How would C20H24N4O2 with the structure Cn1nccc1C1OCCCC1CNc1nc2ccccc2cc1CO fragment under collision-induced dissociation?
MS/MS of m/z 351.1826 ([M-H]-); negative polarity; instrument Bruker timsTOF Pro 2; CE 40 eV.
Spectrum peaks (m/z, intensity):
| m/z | rel. int. |
|---|---|
| 81.046 | 7 |
| 83.050 | 5 |
| 135.093 | 17 |
| 143.061 | 100 |
| 157.078 | 4 |
| 165.104 | 4 |
| 321.172 | 43 |
CCS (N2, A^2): 196.5
